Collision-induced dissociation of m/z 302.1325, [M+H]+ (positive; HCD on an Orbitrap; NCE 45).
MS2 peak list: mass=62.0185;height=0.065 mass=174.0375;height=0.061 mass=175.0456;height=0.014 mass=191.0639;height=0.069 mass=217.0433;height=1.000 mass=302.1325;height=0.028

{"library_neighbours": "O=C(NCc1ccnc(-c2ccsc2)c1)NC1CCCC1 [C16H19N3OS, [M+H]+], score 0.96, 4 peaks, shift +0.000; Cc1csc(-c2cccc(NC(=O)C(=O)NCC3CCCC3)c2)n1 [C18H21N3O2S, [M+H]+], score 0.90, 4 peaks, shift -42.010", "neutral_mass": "301.1249", "formula": "C16H19N3OS", "smiles": "c1(CNC(=O)NC2CCCC2)cncc(-c2cccs2)c1"}
